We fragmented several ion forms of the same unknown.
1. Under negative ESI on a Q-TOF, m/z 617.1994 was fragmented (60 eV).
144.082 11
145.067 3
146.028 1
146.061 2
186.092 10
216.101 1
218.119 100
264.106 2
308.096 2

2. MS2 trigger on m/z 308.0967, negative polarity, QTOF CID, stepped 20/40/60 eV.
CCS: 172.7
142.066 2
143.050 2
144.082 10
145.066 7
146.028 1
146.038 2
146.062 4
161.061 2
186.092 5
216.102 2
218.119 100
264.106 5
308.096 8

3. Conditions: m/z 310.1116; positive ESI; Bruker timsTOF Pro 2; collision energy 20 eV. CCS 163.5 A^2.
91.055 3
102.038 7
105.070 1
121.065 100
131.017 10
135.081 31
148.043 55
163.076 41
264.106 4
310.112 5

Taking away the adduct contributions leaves 309.1033 from 617.1994 as [2M-H]-; 309.1040 from 308.0967 as [M-H]-; 309.1043 from 310.1116 as [M+H]+.
{"formula": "C15H19NO4S", "fragments": "from the [2M-H]- precursor, 218.119 C13H16NO2-, 186.092 C12H12NO-, 145.067 C10H9O-, 144.082 C10H10N-", "smiles": "COc1ccccc1CCC(=O)NC1(C(=O)O)CCSC1"}
